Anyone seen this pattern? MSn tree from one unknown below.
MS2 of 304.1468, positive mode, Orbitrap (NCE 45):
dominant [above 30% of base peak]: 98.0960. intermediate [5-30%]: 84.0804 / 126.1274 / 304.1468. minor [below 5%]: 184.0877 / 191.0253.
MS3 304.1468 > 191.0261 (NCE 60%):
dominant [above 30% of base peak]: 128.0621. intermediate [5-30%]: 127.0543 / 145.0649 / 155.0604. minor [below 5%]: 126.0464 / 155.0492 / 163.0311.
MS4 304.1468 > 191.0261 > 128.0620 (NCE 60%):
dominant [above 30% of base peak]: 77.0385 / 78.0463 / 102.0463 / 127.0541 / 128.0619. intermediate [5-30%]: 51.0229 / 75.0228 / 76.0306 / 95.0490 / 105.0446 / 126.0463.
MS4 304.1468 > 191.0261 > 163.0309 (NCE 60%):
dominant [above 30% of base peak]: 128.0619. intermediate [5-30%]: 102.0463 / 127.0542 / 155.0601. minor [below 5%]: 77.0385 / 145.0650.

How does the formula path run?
C18H23ClNO+ -(C7H15N)-> C11H8ClO+ -(CClO)-> C10H8+
C18H23ClNO+ -(C7H15N)-> C11H8ClO+ -(CO)-> C10H8Cl+
How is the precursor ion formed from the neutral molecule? [M+H]+. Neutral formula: C18H22ClNO. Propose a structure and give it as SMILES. Clc1ccc(OCCCN2CCCCC2)c2ccccc12.
